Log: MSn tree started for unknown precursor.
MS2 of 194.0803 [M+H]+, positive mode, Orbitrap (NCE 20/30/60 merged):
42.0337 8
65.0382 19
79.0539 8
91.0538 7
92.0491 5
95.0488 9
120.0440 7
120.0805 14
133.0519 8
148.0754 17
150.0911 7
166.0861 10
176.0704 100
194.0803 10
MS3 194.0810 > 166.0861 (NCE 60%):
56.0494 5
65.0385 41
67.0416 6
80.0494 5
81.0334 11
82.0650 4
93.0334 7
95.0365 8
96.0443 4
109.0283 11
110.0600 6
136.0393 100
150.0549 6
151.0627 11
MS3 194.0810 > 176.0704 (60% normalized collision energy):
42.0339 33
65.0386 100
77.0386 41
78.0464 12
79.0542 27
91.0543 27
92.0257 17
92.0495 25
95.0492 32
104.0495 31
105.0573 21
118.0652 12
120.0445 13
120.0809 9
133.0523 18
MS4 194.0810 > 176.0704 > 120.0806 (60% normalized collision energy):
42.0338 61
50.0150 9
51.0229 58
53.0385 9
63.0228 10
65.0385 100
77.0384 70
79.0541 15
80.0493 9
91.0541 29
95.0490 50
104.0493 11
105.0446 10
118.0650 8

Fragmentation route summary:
C10H12NO3+ -(CO)-> C9H12NO2+
C10H12NO3+ -(H2O)-> C10H10NO2+ -(C2O2)-> C8H10N+
1. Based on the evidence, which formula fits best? C10H11NO3
2. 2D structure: CN1CCOc2c(C(=O)O)cccc21
